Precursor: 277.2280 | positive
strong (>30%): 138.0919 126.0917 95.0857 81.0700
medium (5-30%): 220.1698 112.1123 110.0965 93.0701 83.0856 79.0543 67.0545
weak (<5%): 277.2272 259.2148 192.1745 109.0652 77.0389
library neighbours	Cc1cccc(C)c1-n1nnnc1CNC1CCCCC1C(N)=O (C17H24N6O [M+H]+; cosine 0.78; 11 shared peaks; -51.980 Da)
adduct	[M+H]+
neutral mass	276.2202
formula	C17H28N2O
fragments	138.0919 C8H12NO+, 126.0917 C7H12NO+, 95.0857 C7H11+, 81.0700 C6H9+, 79.0543 C6H7+
rdbe	5
smiles	O=C(NC1CC1)C1CCCC(NCC2CC=CCC2)C1
instrument	Bruker timsTOF Pro 2
collision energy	40 eV
ccs	171.3
